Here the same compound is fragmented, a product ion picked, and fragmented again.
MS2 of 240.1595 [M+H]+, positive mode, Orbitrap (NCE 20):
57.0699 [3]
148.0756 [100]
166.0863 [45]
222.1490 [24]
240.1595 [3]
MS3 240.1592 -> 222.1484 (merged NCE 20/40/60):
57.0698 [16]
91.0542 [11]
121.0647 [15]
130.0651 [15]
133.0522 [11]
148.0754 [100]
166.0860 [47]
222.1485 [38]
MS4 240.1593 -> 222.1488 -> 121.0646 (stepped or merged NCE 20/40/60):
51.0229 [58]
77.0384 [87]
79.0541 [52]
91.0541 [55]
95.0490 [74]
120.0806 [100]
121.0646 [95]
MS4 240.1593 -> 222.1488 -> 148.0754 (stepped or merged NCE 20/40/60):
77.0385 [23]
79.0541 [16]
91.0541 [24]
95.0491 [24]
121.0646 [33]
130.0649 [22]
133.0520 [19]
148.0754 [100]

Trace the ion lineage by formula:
C13H22NO3+ -(H2O)-> C13H20NO2+ -(C5H11NO)-> C8H9O+
C13H22NO3+ -(H2O)-> C13H20NO2+ -(C4H10O)-> C9H10NO+
Q: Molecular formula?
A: C13H21NO3
Q: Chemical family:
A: Benzenoids > Benzene and substituted derivatives > Benzyl alcohols
Q: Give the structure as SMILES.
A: CC(C)(C)NCC(O)c1ccc(O)c(CO)c1
Q: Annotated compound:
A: Salbutamol
